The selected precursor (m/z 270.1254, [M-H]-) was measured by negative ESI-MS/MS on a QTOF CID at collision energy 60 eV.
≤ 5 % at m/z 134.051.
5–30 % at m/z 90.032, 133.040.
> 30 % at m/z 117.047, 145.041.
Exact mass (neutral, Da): 271.1321
Molecular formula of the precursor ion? C15H16N3O2-
Top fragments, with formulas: 145.041 C8H5N2O-, 134.051 C7H6N2O-, 133.040 C7H5N2O-, 117.047 C7H5N2-
Formula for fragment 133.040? C7H5N2O-
Neutral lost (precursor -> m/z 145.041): C7H11NO
Based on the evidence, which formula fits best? C15H17N3O2
From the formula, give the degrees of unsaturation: 9
Which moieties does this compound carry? amide; benzene ring; imidazole
Common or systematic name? N-[(2-oxo-2,3-dihydro-1H-1,3-benzodiazol-5-yl)methyl]cyclohex-3-ene-1-carboxamide
What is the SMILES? C1=CCCC(C(=O)NCc2ccc3[nH]c(=O)[nH]c3c2)C1
